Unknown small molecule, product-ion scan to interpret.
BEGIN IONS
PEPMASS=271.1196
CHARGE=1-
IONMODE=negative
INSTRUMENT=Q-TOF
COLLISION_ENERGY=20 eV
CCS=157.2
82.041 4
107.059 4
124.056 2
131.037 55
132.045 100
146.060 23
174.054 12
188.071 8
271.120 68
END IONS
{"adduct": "[M-H]-", "neutral_mass": "272.1273", "precursor_ion": "C14H15N4O2-", "fragments": "188.071 C11H10NO2-, 174.054 C10H8NO2-, 146.060 C9H8NO-, 132.045 C8H6NO-, 82.041 C3H4N3-", "formula": "C14H16N4O2", "rdbe": "9", "groups": "alcohol; benzene ring; indole", "smiles": "Cc1cn(CC(O)COc2cccc3[nH]ccc23)nn1"}
